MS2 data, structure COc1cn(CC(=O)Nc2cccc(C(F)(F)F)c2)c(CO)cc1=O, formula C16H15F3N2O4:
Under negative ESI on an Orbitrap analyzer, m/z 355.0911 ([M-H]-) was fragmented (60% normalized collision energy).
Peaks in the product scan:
160.0376 100 C7H5F3N-
138.0557 39 C7H8NO2-
124.0401 28 C6H6NO2-
135.0323 23 C7H5NO2-
109.0166 17 C5H3NO2-
123.0321 14 C6H5NO2-
106.0295 10 C6H4NO-
122.0244 9 C6H4NO2-
134.0244 9 C7H4NO2-
96.0452 7 C5H6NO-
94.0294 6 C5H4NO-
179.0221 5 C8H5NO4-
